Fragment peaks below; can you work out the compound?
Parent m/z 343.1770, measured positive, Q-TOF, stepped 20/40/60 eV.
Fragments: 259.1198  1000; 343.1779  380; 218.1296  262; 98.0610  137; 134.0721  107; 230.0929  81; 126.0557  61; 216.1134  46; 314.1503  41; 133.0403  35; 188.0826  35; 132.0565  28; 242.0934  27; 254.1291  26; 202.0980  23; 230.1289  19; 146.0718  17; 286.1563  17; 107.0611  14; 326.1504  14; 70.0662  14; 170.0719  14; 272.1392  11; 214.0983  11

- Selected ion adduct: [M+H]+
- Neutral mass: 342.1692
- What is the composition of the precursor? C18H23N4O3+
- Can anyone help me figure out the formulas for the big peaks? 259.1198 C13H15N4O2+, 218.1296 C12H16N3O+, 98.0610 C5H8NO+
- formula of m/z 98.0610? C5H8NO+
- Fragment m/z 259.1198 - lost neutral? C5H8O
- Give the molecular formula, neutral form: C18H22N4O3
- Total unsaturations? 10
- Substructures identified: amide, lactam, benzene ring
- Any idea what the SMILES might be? n1c(-c2ccc(NC(=O)C3CCC(=O)NC3)cc2)noc1C(C)(C)C
